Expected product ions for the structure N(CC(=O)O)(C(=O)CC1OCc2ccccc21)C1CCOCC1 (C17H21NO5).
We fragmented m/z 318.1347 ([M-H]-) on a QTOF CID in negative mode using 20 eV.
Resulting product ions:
# LARGE [over 30%]
158.082 [C7H12NO3-],318.136 [C17H20NO5-]
# MEDIUM [5 to 30%]
244.135 [C15H18NO2-],256.135 [C16H18NO2-],274.146 [C16H20NO3-]
# SMALL [up to 5%]
131.050 [C9H7O-],159.045 [C10H7O2-],161.061 [C10H9O2-],226.123 [C15H16NO-],246.151 [C15H20NO2-]
CCS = 180.3
